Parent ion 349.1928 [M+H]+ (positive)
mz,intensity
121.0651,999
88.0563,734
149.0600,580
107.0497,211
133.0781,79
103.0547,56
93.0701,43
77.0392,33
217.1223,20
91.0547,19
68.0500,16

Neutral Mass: 348.1849
Formula: C19H25FN2O3
Smiles: NC(=O)C1CC(F)CN1C(=O)CCc1cccc(OC2CCCC2)c1
Instrument: Bruker timsTOF Pro 2
Collision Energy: 40 eV
Ccs: 178.6
